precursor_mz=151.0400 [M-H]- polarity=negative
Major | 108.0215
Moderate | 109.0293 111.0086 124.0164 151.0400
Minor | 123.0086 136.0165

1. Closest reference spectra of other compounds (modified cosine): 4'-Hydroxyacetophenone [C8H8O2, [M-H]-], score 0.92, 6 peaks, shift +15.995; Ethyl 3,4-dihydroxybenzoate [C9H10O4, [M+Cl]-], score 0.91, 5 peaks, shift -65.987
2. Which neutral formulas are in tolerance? C8H8O3 (-0.4 ppm), C6H10F2S (+1.0 ppm)
3. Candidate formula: C8H8O3
4. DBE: 5
5. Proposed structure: Oc1ccc(C(C)=O)cc1O
6. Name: 3',4'-Dihydroxyacetophenone
7. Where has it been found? Picea obovata, Picea glauca
8. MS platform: Orbitrap ID-X
9. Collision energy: NCE 45%
